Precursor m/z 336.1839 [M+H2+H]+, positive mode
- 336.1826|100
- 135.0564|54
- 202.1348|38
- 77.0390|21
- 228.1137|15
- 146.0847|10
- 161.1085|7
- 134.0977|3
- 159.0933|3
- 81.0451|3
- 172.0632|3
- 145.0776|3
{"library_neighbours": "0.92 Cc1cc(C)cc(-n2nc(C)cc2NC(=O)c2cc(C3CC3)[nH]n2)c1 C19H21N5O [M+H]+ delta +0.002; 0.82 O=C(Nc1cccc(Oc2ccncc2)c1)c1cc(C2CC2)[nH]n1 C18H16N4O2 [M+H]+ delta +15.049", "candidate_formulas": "C16H20FN5O2 (+2.6 ppm), C15H25ClFN3O2 (-2.9 ppm), C16H23N5OS (-4.1 ppm), C14H28N3O2PS (-9.0 ppm); 37 CHNOPSFCl formulas within 10 ppm", "formula": "C16H23N5OS", "fragments": "161.1085 C10H13N2+, 146.0847 C9H10N2+, 135.0564 C7H7N2O+", "groups": "methoxy, piperazine, thiazole, pyrimidine", "smiles": "CCc1cnc(N2CCN(c3cc(C)nc(COC)n3)CC2)s1", "name": "4-[4-(5-ethyl-1,3-thiazol-2-yl)piperazin-1-yl]-2-(methoxymethyl)-6-methylpyrimidine", "instrument": "Bruker timsTOF Pro 2", "collision_energy": "20/40/60 eV combined", "ccs": "189.8"}
